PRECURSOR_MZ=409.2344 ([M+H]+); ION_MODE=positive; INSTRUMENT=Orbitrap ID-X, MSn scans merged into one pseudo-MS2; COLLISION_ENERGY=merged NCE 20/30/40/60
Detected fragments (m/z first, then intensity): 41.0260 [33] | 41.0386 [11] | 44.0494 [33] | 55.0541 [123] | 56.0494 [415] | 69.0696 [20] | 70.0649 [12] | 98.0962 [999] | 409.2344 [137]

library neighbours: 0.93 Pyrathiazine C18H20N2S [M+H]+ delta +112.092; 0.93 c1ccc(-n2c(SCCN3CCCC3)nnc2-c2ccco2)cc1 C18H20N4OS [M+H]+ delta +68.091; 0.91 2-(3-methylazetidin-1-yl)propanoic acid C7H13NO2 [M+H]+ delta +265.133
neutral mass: 408.2274
candidate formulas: C22H28N6O2 (-0.6 ppm), C21H38ClFO2S (+1.5 ppm), C17H28F4N6O (+2.6 ppm); 39 CHNOPSFCl formulas within 5 ppm
formula: C22H28N6O2
fragments: 98.0962 C6H12N+, 56.0494 C3H6N+, 55.0541 C4H7+, 44.0494 C2H6N+, 41.0260 C2H3N+
rdbe: 12
smiles: CC(=O)N1CCC(c2nc(-c3ccc4c(c3)ncn4CCN3CCCC3)no2)CC1
name: 1-[4-(3-{1-[2-(PYRROLIDIN-1-YL)ETHYL]-1H-1,3-BENZODIAZOL-5-YL}-1,2,4-OXADIAZOL-5-YL)PIPERIDIN-1-YL]ETHAN-1-ONE
